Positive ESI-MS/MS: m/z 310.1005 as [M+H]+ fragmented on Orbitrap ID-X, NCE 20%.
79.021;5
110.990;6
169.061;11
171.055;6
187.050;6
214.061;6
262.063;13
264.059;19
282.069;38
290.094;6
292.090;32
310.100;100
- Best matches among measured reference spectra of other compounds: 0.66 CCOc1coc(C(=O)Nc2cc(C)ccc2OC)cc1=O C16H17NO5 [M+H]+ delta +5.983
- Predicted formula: C14H13F2N3O3
- Key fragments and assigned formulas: 292.090 C14H12F2N3O2+, 282.069 C12H10F2N3O3+, 264.059 C12H8F2N3O2+
- Structure, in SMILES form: CCOc1cc(C(=O)Nc2cccc(OC(F)F)c2)ncn1
